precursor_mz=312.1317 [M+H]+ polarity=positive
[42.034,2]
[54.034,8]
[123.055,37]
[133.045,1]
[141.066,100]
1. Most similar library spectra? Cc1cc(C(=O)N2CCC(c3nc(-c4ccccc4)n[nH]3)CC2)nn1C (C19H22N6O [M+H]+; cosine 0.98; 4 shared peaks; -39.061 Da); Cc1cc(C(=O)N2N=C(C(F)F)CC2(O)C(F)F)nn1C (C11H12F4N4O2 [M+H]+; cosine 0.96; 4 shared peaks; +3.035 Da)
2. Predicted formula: C15H16F3N3O
3. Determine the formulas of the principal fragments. 123.055 C6H7N2O+; 54.034 C3H4N+
4. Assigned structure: Cc1cc(C(=O)NCCc2ccc(C(F)(F)F)cc2)nn1C
5. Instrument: Orbitrap ID-X
6. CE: NCE 60
